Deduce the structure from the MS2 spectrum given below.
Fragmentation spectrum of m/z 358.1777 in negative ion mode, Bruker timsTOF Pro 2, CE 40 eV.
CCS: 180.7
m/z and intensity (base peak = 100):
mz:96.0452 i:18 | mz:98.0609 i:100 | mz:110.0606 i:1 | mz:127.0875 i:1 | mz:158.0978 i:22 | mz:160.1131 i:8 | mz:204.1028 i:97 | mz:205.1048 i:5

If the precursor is [M-H]-, then M = 358.1777 + 1.0073 = 359.1850 Da.
49 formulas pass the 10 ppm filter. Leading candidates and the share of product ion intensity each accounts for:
C12H25N9O2S -0.6 ppm, 100%
C19H25N3O4 +1.3 ppm, 100%
C16H26FN3O5 -1.9 ppm, 100%
C13H26N7O3P +4.2 ppm, 100%
Equal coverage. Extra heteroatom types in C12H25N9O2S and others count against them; C19H25N3O4 stands (+1.3 ppm, RDBE 9).
With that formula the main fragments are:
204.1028 C12H14NO2-, loss of C7H10N2O2
160.1131 C11H14N-, loss of C8H10N2O4
158.0978 C11H12N-, loss of C8H12N2O4
98.0609 C5H8NO-, loss of C14H16N2O3
96.0452 C5H6NO-, loss of C14H18N2O3
The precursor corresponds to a C19H25N3O4 species with structure O=C(O)c1ccccc1C1CCN(C(=O)NCC2CCCNC2=O)CC1.
